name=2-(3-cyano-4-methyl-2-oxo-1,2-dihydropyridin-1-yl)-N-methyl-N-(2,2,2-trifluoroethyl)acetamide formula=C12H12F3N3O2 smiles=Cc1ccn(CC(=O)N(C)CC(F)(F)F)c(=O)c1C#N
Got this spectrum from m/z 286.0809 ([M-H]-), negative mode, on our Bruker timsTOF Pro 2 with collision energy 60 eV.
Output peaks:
STRONG (>30%) | 89.0151; 132.0322
MEDIUM (5-30%) | 90.0353; 104.0387; 105.0219; 117.0485; 118.0293
WEAK (<5%) | 64.0192; 118.0344; 128.0398; 145.0385
Collision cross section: 158.1
